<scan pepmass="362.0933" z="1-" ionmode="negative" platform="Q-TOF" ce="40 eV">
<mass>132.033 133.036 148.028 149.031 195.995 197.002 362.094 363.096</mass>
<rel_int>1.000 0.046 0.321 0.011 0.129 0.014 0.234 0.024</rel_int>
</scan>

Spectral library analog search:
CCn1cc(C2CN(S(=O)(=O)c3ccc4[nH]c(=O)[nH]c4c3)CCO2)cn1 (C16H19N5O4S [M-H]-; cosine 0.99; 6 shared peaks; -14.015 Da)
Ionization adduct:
[M-H]-
Empirical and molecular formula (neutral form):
C15H17N5O4S
Canonical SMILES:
Cn1cc(C2CN(S(=O)(=O)c3ccc4[nH]c(=O)[nH]c4c3)CCO2)cn1
